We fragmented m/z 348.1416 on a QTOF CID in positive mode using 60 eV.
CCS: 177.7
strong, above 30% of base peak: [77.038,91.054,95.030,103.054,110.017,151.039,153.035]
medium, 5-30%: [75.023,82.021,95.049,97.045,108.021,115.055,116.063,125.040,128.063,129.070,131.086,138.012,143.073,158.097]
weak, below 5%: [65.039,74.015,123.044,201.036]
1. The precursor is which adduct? [M+H]+
2. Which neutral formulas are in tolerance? C19H19F2NO3 (+2.9 ppm), C17H21F4NS (+3.6 ppm), C9H17F4N7O3 (+4.1 ppm), C13H21N3O8 (+4.2 ppm), C12H24F3N3OS2 (+8.7 ppm); 68 CHNOPSFCl formulas within 10 ppm
3. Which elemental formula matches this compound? C19H19F2NO3
4. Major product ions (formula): 151.039 C8H7O3+; 116.063 C9H8+; 103.054 C8H7+; 91.054 C7H7+; 77.038 C6H5+
5. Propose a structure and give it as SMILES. COc1ccc(C(=O)NCC2(c3ccccc3)CC2)c(OC(F)F)c1
